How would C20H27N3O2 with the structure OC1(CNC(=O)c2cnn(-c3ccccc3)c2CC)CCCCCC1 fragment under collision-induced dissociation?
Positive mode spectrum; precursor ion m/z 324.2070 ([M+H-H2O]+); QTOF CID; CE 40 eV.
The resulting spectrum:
199.0869:100[C12H11N2O+] 184.0639:11[C11H8N2O+] 216.1152:6[C12H14N3O+] 173.1083:5[C11H13N2+] 171.0946:4[C11H11N2+] 117.0693:2
Collision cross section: 190.5
